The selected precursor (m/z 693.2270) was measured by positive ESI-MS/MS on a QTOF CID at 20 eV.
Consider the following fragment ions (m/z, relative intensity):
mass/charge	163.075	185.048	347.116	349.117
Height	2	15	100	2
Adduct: [2M+H]+
Formula: C18H19ClN2O3
Rdbe: 10
Smiles: CNC(=O)c1ccc(Cl)c(NC(=O)CCc2ccccc2OC)c1
